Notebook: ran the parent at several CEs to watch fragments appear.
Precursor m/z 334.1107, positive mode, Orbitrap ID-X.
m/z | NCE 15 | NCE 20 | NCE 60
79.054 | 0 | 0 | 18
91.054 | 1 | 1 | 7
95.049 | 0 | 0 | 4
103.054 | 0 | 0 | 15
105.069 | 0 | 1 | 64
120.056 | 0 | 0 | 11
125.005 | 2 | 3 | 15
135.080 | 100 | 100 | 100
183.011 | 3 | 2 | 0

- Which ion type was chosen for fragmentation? [M+H]+
- What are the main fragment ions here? 135.080 C9H11O+, 125.005 C6H5OS+, 120.056 C8H8O+, 105.069 C8H9+, 103.054 C8H7+, 79.054 C6H7+
- Elemental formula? C17H19NO4S
- Any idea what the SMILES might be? c1(OC)ccc(C(C)NC(=O)COC(=O)c2sccc2C)cc1
